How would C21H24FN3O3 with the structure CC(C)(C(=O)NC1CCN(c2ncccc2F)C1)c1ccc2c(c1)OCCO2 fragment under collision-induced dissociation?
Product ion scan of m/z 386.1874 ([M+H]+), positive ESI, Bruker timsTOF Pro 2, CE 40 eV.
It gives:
* peak 149.060 / 10 C9H9O2+
* peak 177.092 / 100
Collision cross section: 191.6
